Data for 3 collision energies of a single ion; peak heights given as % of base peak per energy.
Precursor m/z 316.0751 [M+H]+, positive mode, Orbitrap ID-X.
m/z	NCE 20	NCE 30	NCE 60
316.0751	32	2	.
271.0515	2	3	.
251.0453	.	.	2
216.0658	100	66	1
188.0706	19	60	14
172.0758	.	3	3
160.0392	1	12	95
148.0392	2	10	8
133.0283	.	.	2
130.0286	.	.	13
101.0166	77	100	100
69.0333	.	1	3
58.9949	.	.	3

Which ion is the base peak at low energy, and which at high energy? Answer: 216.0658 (C12H10NO3+) and 101.0166 (C3H5N2S+), respectively.
Fragments: 216.0658 C12H10NO3+; 188.0706 C11H10NO2+; 160.0392 C9H6NO2+; 130.0286 C8H4NO+; 101.0166 C3H5N2S+
Formula: C15H13N3O3S
Smiles: O=C(CCCN1C(=O)c2ccccc2C1=O)Nc1nccs1
